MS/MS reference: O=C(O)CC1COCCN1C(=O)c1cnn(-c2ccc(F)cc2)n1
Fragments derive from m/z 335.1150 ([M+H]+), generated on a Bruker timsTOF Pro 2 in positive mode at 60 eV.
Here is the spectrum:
190.042:999 [C9H5FN3O+]
189.058:31 [C9H6FN4+]
162.047:21 [C8H5FN3+]
135.036:641
134.040:509
108.027:75
107.030:394
95.030:79 [C6H4F+]
83.030:182
